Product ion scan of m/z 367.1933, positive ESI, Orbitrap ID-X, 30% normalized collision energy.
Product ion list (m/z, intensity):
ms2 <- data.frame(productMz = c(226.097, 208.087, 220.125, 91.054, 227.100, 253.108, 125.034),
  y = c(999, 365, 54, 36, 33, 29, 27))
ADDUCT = [M+H-H2O]+
NEUTRAL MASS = 384.1969
FRAGMENTS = 226.097 C13H12N3O+; 208.087 C13H10N3+; 91.054 C7H7+
FORMULA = C19H25BN4O4
SMILES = CC(C)CC(NC(=O)C(Cc1ccccc1)NC(=O)c1cnccn1)B(O)O
NAME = Bortezomib
